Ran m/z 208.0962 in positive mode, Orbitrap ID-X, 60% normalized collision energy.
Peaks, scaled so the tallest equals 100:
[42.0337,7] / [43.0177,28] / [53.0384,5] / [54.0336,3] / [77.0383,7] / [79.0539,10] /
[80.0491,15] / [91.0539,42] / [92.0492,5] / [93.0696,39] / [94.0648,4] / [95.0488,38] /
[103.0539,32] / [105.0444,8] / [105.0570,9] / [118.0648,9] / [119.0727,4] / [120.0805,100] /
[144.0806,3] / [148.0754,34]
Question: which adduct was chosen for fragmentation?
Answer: [M+H]+
Question: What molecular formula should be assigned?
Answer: C11H13NO3
Question: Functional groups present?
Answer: carboxylic acid; amide; benzene ring
Question: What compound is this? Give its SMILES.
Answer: CC(=O)Nc1c(C)cc(C)cc1C(=O)O
